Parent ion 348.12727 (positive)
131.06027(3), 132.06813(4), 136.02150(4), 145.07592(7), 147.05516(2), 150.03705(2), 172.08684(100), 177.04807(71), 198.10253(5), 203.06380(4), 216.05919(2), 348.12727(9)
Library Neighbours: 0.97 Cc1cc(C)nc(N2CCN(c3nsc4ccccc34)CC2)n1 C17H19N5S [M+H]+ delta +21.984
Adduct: [M+H]+
Formula: C19H17N5S
Groups: benzene ring, piperazine
Smiles: c12ccccc1c(N1CCN(c3cnc4ccccc4n3)CC1)ns2
Instrument: Orbitrap ID-X
Collision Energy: NCE 45
